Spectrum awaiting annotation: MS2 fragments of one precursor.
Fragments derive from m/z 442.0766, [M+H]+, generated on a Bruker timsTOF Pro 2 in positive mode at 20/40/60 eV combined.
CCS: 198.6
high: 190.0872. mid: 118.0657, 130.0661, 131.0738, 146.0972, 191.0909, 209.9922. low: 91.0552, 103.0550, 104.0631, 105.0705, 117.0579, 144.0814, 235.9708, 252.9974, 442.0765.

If [M+H]+ is correct, the neutral compound is 442.0766 - 1.0073 = 441.0693 Da.
Allowing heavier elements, C21H20BrN3O3 fits at +1.2 ppm (RDBE 13).
So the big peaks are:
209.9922 C9H9BrN+, loss of C12H12N2O3
190.0872 C11H12NO2+, loss of C10H9BrN2O
146.0972 C10H12N+, loss of C11H9BrN2O3
131.0738 C9H9N+, loss of C12H12BrN2O3
118.0657 C8H8N+, loss of C13H13BrN2O3
These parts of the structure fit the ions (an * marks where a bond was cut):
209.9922 *c1cc2c(C)c(Br)ccc2[nH]1
190.0872 *C(C)c1cccc(N2CCOC2=O)c1
131.0738 *c1cc2c(C)c(*)ccc2[nH]1
118.0657 *NC(C)c1cccc(*)c1
Answer: 5-bromo-4-methyl-N-{1-[3-(2-oxo-1,3-oxazolidin-3-yl)phenyl]ethyl}-1H-indole-2-carboxamide; C21H20BrN3O3; Cc1c(Br)ccc2[nH]c(C(=O)NC(C)c3cccc(N4CCOC4=O)c3)cc12
